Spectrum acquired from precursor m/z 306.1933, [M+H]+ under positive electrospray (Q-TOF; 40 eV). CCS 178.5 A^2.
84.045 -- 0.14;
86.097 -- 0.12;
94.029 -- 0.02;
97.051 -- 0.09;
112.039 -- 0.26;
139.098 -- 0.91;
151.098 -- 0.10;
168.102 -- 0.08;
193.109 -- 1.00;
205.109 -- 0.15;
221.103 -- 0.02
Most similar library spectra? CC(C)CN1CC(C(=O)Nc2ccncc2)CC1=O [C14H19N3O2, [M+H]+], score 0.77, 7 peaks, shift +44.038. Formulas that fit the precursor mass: C13H28N3O3P (-2.6 ppm), C15H23N5O2 (+2.8 ppm), C10H24ClN9 (+5.6 ppm), C14H27NO6 (+7.2 ppm), C10H21F2N9 (-9.1 ppm); 11 CHNOPSFCl formulas within 10 ppm. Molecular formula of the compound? C15H23N5O2. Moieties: amide; lactam. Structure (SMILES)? CC(C)CN1CC(C(=O)N2CC(C)Cn3ncnc32)CC1=O.
